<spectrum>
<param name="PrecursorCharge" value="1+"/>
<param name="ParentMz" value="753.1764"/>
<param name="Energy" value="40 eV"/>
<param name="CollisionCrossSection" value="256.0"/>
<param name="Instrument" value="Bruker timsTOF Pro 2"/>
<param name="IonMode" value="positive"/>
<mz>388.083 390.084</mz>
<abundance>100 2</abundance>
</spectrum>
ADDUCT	[2M+Na]+
FORMULA	C17H19NO6S
FRAGMENTS	388.083 C17H19NNaO6S+
RDBE	9
